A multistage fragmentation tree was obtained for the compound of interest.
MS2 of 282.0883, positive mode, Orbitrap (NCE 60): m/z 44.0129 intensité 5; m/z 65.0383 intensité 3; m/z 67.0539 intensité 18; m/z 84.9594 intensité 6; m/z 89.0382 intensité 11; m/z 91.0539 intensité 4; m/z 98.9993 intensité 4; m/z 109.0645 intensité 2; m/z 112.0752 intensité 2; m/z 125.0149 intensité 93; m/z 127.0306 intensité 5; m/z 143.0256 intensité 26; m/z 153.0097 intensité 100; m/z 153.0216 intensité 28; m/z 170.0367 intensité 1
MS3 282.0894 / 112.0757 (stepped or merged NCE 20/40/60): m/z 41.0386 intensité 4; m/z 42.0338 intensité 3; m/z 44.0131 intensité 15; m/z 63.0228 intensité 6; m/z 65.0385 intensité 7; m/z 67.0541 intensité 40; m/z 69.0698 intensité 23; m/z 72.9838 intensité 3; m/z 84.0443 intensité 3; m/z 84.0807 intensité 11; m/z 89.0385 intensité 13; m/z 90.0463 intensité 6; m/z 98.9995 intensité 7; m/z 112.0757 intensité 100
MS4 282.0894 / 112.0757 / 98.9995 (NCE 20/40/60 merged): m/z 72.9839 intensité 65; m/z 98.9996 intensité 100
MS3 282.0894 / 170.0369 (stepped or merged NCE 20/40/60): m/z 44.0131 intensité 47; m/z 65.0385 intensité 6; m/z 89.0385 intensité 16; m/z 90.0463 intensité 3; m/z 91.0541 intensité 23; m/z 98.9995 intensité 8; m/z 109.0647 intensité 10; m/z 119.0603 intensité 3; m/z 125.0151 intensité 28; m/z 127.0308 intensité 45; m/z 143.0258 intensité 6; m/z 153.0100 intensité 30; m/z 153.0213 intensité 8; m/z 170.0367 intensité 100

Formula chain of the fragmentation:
C14H17ClNO3+, minus C8H7ClO2 gives C6H10NO+
C14H17ClNO3+, minus C6H8O2 gives C8H9ClNO+
adduct: [M+H]+
formula: C14H16ClNO3
smiles: Cc1ccc(C(=O)NC2CCC(C(=O)O)C2)cc1Cl
